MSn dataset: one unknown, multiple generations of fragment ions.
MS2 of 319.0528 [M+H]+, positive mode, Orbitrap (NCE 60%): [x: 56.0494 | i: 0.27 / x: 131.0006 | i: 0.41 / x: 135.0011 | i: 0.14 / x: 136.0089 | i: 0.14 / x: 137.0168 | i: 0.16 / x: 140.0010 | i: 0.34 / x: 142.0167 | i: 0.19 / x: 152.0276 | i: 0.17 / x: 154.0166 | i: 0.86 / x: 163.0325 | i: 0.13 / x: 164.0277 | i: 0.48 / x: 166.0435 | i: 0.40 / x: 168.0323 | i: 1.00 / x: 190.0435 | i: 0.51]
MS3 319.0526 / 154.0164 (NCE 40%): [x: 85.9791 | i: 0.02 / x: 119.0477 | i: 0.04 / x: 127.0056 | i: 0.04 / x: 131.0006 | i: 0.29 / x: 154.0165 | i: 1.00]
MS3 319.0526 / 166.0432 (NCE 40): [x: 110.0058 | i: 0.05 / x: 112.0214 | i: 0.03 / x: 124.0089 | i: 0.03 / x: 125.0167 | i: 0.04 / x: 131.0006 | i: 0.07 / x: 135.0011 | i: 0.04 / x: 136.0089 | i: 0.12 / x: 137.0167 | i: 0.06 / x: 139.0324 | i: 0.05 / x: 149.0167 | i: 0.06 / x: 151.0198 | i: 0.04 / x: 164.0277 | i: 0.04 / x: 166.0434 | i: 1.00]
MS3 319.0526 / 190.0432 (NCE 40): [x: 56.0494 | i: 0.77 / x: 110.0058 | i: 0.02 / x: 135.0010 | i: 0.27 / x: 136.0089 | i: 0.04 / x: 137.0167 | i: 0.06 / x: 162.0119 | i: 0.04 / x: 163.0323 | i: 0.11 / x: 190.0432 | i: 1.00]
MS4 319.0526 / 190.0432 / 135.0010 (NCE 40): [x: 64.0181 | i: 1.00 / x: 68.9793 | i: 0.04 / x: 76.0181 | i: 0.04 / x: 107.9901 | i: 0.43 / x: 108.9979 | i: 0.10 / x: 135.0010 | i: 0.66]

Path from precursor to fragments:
C13H12ClN6S+, minus C7H7N3S gives C6H5ClN3+
C13H12ClN6S+, minus C6H4ClN3 gives C7H8N3S+
C13H12ClN6S+, minus C4H4ClN3 gives C9H8N3S+, minus C3H5N gives C6H3N2S+
1. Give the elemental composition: C13H11ClN6S
2. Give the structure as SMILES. Clc1cnc(NC2CN(c3ncnc4ccsc34)C2)nc1
